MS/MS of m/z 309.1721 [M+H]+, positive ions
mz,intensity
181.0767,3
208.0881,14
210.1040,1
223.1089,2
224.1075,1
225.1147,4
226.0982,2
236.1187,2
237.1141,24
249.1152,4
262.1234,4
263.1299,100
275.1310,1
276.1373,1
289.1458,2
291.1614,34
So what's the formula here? C18H20N4O. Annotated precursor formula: C18H21N4O+. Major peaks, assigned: 291.1614 C18H19N4+, 263.1299 C16H15N4+, 237.1141 C14H13N4+. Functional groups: alcohol; nitrile; benzene ring; piperidine; pyrimidine. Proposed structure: OC1CCCN(c2ncc(-c3ccc(C)c(CC#N)c3)cn2)C1. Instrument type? Bruker timsTOF Pro 2. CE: 40 eV. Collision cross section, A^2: 181.9.
